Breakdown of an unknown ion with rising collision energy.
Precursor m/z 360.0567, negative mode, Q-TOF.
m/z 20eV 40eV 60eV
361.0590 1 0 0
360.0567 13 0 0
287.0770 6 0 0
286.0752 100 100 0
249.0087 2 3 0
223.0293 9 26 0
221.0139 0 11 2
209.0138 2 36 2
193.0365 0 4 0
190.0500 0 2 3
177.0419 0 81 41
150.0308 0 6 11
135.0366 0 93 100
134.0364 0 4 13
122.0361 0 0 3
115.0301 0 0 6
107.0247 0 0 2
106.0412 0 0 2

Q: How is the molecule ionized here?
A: [M-H]-
Q: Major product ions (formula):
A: 223.0293 C8H7N4O2S-, 221.0139 C8H5N4O2S-, 209.0138 C7H5N4O2S-, 177.0419 C7H5N4O2-
Q: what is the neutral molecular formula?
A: C15H12FN5O3S
Q: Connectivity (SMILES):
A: Cc1nc2c(=O)[nH]c(SCC(=O)Nc3ccc(F)cc3)nc2nc1O
